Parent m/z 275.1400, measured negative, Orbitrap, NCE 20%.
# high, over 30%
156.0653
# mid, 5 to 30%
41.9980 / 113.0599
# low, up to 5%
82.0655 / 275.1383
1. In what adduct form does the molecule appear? [M-H]-
2. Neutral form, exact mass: 276.1474
3. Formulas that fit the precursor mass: C13H22F2N2S (+0.4 ppm), C15H20N2O3 (-0.4 ppm), C9H21N6O2P (+3.3 ppm), C12H21FN2O4 (-4.6 ppm); 7 CHNOPSFCl formulas within 5 ppm
4. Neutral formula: C15H20N2O3
5. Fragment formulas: 41.9980 CNO-
6. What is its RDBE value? 7
7. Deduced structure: CC(C)CC(NC(=O)N1CCc2ccccc21)C(=O)O
8. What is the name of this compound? (Indoline-1-carbonyl)-L-leucine
